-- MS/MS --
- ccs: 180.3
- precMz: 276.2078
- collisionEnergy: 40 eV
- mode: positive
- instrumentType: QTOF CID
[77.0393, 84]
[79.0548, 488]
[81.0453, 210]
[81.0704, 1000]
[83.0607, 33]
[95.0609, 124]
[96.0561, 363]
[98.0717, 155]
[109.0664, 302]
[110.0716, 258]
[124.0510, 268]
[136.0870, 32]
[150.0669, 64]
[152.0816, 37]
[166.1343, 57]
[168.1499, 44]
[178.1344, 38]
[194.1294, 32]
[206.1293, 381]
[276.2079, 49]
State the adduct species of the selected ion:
[M+H]+
Composition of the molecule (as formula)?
C16H25N3O
Can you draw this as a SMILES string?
Cc1c(NC(=O)C2CC2C2CC2)cnn1CCC(C)C
